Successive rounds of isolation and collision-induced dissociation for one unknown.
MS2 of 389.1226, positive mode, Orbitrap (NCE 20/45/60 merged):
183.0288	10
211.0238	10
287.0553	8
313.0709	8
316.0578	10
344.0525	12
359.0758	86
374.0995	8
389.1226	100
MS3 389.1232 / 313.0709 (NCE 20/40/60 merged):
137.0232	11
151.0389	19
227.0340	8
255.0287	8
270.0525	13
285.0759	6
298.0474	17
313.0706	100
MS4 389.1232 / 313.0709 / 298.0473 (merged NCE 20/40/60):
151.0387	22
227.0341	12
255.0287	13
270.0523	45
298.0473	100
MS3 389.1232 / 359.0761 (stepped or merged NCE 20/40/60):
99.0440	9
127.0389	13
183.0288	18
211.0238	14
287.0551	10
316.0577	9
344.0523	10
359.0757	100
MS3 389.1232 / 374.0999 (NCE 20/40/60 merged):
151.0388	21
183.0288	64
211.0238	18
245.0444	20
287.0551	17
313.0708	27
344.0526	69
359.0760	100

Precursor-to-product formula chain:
C20H21O8+, minus C3H8O2 gives C17H13O6+, minus CH3 gives C16H10O6+
C20H21O8+, minus C2H6 gives C18H15O8+
C20H21O8+, minus CH3 gives C19H18O8+
What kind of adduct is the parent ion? [M+H]+. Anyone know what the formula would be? C20H20O8. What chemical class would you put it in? Phenylpropanoids and polyketides / Flavonoids. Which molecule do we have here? 3'-Demethylnobiletin. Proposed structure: COc1ccc(-c2cc(=O)c3c(OC)c(OC)c(OC)c(OC)c3o2)cc1O.
